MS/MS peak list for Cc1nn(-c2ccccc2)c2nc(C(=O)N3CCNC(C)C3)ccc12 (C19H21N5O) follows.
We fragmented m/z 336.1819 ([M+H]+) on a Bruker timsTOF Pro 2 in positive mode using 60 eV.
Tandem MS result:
pk 167.0608 100
pk 77.0389 75 = C6H5+
pk 208.0869 52 = C13H10N3+
pk 193.0641 48
pk 181.0764 38
pk 140.0496 21
pk 218.0712 14 = C14H8N3+
pk 105.0451 8
pk 235.0969 5 = C14H11N4+
pk 207.0801 4
pk 166.0528 4
pk 79.0292 3 = C4H3N2+
Collision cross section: 176.3
